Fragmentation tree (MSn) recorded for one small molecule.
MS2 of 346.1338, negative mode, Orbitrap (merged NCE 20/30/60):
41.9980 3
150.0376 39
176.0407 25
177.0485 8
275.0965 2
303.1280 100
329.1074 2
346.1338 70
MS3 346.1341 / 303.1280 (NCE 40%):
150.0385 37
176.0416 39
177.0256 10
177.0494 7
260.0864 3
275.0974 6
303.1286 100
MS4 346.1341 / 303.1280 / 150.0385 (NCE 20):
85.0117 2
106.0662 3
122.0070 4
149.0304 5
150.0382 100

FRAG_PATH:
C16H20N5O2S-, minus CHNO gives C15H19N4OS-, minus C7H11N3O gives C8H8NS-
Adduct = [M-H]-
Formula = C16H21N5O2S
Smiles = N#Cc1c(NC(=O)CN2CCC(NC(N)=O)C2)sc2c1CCCC2
Name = 2-[3-(carbamoylamino)pyrrolidin-1-yl]-N-(3-cyano-4,5,6,7-tetrahydro-1-benzothiophen-2-yl)acetamide
